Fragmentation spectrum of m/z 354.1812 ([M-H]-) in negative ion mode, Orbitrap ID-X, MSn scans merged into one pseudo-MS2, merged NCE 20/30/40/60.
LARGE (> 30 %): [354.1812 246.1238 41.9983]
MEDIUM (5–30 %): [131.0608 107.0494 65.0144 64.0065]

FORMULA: C20H25N3O3
FRAGMENTS: 246.1238 C13H16N3O2-, 131.0608 C8H7N2-, 41.9983 CNO-
RDBE: 10
SMILES: CC(C)(C)n1nc(C2CCC(=O)C2)cc1NC(=O)OCc1ccccc1
